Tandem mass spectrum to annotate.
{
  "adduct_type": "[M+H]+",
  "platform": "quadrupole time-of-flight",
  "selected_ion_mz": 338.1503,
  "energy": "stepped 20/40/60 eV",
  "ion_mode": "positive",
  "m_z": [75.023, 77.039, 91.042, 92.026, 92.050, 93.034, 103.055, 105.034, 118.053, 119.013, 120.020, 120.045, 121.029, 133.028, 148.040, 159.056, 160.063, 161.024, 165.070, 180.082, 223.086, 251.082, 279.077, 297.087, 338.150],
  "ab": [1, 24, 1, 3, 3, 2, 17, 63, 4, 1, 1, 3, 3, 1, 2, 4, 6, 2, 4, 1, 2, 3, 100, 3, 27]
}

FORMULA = C19H19N3O3
SMILES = CCN(C)C(=O)c1cccc(OCc2nnc(-c3ccccc3)o2)c1
